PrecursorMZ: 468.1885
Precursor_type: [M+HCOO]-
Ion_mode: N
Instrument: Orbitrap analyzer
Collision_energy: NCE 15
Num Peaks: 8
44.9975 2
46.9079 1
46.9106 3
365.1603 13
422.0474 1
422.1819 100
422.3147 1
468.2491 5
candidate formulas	C22H25N5O4 (-0.8 ppm), C12H29ClF3N9S (-1.0 ppm), C14H27ClFN9O3 (-1.5 ppm), C22H31ClFN3S (-2.0 ppm), C17H25F4N5O3 (+2.2 ppm); 58 CHNOPSFCl formulas within 5 ppm
formula	C22H25N5O4
fragments	422.1819 C22H24N5O4-; 365.1603 C20H21N4O3-
rdbe	13
groups	alcohol, urea, pyridine
smiles	CNC(=O)Nc1cc(Oc2cncc(C)c2)c(-c2ccc(OCC(C)(C)O)nc2)cn1
